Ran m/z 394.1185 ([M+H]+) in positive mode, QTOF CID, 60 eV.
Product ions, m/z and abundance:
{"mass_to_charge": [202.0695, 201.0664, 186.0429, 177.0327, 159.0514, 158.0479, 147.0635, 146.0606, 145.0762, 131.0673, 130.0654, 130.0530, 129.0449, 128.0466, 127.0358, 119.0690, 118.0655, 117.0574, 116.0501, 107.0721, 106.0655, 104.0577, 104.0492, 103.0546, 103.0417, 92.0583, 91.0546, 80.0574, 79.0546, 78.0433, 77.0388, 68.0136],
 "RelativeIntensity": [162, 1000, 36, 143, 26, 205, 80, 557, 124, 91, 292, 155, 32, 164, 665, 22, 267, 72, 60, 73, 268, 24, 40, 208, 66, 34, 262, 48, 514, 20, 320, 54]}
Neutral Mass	393.1100
Precursor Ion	C19H16F4N3O2+
Diagnostic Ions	91.0546 = benzyl/tropylium; 77.0388 = phenyl
Formula	C19H15F4N3O2
Rdbe	12
Smiles	Cc1ccc(-n2[nH]c(C(=O)NC(c3ccc(F)cc3)C(F)(F)F)cc2=O)cc1
